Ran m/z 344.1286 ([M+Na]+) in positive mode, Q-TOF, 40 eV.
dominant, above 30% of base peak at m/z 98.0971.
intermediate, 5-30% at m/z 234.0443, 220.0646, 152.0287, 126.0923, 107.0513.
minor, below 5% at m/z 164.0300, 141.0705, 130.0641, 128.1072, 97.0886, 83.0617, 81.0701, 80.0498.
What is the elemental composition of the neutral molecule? C17H23NO3S. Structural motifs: amide; sulfone; benzene ring. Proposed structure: Cc1ccc(C(=O)N(C2CCC2)C2CCC2)cc1S(C)(=O)=O. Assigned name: N,N-dicyclobutyl-3-methanesulfonyl-4-methylbenzamide.
